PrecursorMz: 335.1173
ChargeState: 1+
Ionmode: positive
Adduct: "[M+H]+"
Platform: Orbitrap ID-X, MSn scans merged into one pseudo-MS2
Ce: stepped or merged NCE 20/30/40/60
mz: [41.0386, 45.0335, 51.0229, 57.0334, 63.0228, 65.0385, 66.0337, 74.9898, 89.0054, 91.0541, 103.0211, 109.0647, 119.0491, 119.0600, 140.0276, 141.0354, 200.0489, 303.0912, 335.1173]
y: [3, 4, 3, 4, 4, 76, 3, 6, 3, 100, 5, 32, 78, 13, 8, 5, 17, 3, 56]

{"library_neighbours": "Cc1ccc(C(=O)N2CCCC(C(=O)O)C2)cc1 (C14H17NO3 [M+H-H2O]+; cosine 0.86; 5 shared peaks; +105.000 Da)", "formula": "C15H18N4O3S", "precursor_ion": "C15H19N4O3S+", "smiles": "COC(=O)CSc1nnc(CNC(=O)c2cccc(C)c2)n1C"}
